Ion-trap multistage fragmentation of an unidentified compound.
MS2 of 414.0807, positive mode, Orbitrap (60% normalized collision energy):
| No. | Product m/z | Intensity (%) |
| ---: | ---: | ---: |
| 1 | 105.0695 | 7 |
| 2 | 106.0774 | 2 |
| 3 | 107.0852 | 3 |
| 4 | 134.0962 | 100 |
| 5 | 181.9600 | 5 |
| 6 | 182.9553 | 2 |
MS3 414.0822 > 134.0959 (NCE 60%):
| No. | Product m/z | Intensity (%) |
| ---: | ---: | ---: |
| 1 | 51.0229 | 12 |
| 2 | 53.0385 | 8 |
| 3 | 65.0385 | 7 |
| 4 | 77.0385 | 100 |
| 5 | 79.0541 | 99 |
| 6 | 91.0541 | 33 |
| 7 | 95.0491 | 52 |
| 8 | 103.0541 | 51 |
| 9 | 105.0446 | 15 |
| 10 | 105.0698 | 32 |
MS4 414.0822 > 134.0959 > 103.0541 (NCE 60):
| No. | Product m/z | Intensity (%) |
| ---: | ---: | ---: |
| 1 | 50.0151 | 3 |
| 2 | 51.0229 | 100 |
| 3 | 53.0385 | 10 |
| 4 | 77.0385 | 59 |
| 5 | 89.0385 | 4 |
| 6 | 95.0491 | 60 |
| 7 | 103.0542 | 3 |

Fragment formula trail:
C20H21BrN3O2+ -(C11H9BrN2O2)-> C9H12N+ -(CH5N)-> C8H7+
{"adduct": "[M+H]+", "formula": "C20H20BrN3O2", "smiles": "Cc1ccc(N2CC(C(=O)NN=Cc3ccc(Br)cc3)CC2=O)c(C)c1"}
